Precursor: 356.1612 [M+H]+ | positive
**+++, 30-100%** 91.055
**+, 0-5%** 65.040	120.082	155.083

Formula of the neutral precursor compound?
C19H21N3O4
Annotate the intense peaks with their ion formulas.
91.055 C7H7+
Unsaturation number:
11
Identify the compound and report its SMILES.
O=C1CC(C(=O)N2CC(c3cc(CO)on3)C2)CN1Cc1ccccc1
Name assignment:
1-benzyl-4-{3-[5-(hydroxymethyl)-1,2-oxazol-3-yl]azetidine-1-carbonyl}pyrrolidin-2-one
Instrument:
Bruker timsTOF Pro 2
Which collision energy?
40 eV
CCS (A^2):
183.7
